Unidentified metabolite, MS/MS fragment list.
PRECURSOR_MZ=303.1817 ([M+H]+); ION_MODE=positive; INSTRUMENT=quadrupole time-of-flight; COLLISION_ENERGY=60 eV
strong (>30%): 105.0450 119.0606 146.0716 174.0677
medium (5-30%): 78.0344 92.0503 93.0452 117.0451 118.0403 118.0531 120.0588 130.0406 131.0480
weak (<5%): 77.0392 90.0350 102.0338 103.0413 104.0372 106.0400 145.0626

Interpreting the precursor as [M+H]+ gives M = 303.1817 - 1.0073, i.e. 302.1744 Da.
Mass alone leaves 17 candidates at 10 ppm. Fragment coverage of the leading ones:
C16H22N4O2 +0.5 ppm, 96%
C9H22N10S -1.8 ppm, 57%
C12H18N10 +9.4 ppm, 84%
Alternative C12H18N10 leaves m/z 174.0677 unexplained; C16H22N4O2 annotates it as C9H8N3O+.
Taking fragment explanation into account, C16H22N4O2 ranks highest (+0.5 ppm; RDBE 8).
Peak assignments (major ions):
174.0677 C9H8N3O+, loss of C7H15NO
146.0716 C8H8N3+, loss of C8H15NO2
130.0406 C7H4N3+, loss of C9H19NO2
92.0503 C6H6N+, loss of C10H17N3O2
78.0344 C5H4N+, loss of C11H19N3O2
Which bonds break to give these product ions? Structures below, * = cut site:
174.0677 *C(=O)c1cnc2c(c1)c(C)nn2C
146.0716 *c1cnc2c(c1)c(C)nn2C
We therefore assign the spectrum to CCOC1CCN(C(=O)c2cnc3c(c2)c(C)nn3C)CC1, a compound of formula C16H22N4O2.
